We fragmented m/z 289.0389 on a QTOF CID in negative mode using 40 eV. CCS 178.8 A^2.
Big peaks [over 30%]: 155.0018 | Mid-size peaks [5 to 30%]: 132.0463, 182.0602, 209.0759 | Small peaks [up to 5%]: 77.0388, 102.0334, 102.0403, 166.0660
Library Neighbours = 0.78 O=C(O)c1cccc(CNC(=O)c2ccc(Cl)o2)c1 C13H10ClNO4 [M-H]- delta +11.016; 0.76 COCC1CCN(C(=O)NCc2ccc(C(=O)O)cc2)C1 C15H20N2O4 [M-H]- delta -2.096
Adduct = [M-H]-
Formula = C14H11ClN2O3
Fragments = 155.0018 C6H4ClN2O-, 132.0463 C8H6NO-, 77.0388 C6H5-
Groups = carboxylic acid; amide; benzene ring; pyridine; aryl chloride
Smiles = C(NC(=O)c1ccc(Cl)cn1)c1cccc(C(=O)O)c1
Name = 3-{[(5-chloropyridin-2-yl)formamido]methyl}benzoic acid
